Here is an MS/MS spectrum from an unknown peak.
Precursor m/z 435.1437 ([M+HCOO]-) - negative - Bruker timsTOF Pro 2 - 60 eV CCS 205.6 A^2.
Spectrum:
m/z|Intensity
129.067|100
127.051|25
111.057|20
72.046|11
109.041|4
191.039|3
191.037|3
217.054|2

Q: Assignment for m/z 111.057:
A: C5H7N2O-
Q: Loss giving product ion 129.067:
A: C15H15ClN2O3
Q: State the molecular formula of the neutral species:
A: C19H23ClN4O3
Q: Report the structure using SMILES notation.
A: CC(=O)N1CC(O)CC1C(=O)NC(C)c1cnn(-c2ccc(Cl)cc2)c1C
Q: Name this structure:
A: (2S,4R)-1-acetyl-N-{1-[1-(4-chlorophenyl)-5-methyl-1H-pyrazol-4-yl]ethyl}-4-hydroxypyrrolidine-2-carboxamide
